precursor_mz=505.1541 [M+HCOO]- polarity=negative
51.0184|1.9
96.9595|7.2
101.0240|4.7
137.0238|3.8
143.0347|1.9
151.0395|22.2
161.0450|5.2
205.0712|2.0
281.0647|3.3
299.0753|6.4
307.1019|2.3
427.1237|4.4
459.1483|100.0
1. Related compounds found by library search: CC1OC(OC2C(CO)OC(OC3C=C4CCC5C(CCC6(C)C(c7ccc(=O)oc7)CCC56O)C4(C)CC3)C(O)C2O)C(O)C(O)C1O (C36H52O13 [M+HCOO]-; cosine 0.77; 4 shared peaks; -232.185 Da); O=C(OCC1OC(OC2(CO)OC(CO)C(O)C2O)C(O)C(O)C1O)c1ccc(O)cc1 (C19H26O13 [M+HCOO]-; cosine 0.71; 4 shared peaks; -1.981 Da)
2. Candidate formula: C20H28O12
3. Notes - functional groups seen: ester, alcohol, methoxy, glycoside, benzene ring
4. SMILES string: COC(=O)c1ccccc1OC1OC(CO)C(O)C(O)C1OC1OC(C)C(O)C(O)C1O
5. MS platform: Orbitrap ID-X
6. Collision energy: 15% (normalized)
